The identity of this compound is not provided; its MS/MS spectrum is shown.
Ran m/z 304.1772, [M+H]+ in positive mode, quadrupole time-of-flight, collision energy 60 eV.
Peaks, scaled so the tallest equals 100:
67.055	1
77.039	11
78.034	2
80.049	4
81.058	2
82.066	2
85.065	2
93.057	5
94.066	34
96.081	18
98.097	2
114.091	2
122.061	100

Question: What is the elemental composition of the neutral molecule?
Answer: C15H21N5O2
Question: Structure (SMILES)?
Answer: Cc1cc(C)c(C(=O)N2CCCC(O)(Cn3ccnn3)C2)[nH]1
